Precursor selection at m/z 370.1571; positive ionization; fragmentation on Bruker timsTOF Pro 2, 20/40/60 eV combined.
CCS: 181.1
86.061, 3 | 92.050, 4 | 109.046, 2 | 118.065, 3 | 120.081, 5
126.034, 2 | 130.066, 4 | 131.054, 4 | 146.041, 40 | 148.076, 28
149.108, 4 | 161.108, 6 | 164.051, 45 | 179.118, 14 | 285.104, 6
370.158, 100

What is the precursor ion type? [M+H]+
Chemical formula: C20H20FN3O3
Fragment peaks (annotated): 285.104 C16H14FN2O2+; 179.118 C10H15N2O+; 164.051 C9H7FNO+; 161.108 C10H13N2+; 148.076 C9H10NO+; 146.041 C9H5FN+; 130.066 C9H8N+; 118.065 C8H8N+
Candidate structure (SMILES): C1C(=O)Nc2cc(F)ccc2C1C(=O)N(C)C1CCOC1c1cccnc1
What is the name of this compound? 7-fluoro-N-methyl-2-oxo-N-[(2R,3S)-2-(pyridin-3-yl)oxolan-3-yl]-1,2,3,4-tetrahydroquinoline-4-carboxamide
